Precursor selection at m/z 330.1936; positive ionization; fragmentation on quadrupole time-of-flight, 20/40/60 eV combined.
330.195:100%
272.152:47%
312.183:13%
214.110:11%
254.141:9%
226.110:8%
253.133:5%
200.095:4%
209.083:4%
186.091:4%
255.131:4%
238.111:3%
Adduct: [M+H]+
Neutral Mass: 329.1852
Candidate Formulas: C14H24FN5O3 (0.0 ppm), C17H23N5O2 (+3.5 ppm), C16H27NO6 (+7.6 ppm); 24 CHNOPSFCl formulas within 10 ppm
Formula: C17H23N5O2
Neutral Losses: H2O (water) to 312.183
Rdbe: 9
Groups: alcohol, pyridine, piperidine, pyrimidine
Name: 1-[5-(6-{[(2S)-1-hydroxypropan-2-yl]amino}pyridin-3-yl)pyrimidin-2-yl]piperidin-3-ol
Smiles: CC(CO)Nc1ccc(-c2cnc(N3CCCC(O)C3)nc2)cn1
